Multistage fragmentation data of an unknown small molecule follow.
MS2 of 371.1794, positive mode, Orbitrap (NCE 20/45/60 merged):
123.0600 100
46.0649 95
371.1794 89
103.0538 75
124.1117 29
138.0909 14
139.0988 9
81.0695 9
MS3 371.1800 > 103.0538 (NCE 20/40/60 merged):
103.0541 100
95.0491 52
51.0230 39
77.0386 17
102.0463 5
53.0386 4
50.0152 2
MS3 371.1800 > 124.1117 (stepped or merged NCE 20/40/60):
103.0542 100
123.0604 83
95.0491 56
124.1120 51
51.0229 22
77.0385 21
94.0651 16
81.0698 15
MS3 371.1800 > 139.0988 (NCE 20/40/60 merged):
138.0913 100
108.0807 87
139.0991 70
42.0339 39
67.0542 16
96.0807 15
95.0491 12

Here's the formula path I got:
C18H28FN2O3S+ -(C10H21FN2O3S)-> C8H7+
C18H28FN2O3S+ -(C10H14FNO3S)-> C8H14N+
C18H28FN2O3S+ -(C10H15FNO2S)-> C8H13NO+
Which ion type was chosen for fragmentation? [M+H]+
Provide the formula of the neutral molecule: C18H27FN2O3S
Top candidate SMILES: C1CN(S(=O)(=O)CCc2ccc(F)cc2)C2CCC(N(C)C)CC2O1
